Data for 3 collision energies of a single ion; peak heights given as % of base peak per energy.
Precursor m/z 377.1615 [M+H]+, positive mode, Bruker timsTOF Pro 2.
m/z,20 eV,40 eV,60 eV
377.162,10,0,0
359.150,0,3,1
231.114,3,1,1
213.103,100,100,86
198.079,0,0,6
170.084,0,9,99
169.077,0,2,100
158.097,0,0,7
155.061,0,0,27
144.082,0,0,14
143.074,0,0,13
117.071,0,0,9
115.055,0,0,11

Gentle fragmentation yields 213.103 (C13H13N2O+) as the main ion, while stronger fragmentation makes 169.077 (C11H9N2+) the main ion.
formula: C21H20N4O3
smiles: Cc1cc(C)cc(-n2nc(C(=O)Nc3ccc4c(c3)OCC(=O)N4)cc2C)c1
